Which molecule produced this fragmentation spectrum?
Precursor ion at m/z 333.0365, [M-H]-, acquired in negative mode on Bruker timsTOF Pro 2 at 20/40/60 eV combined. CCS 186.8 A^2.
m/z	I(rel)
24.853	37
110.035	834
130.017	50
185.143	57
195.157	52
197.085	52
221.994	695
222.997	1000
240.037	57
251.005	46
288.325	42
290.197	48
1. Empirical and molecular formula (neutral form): C12H10ClF3N4O2
2. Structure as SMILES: Nc1nnc(CCNC(=O)c2cc(Cl)cc(C(F)(F)F)c2)o1
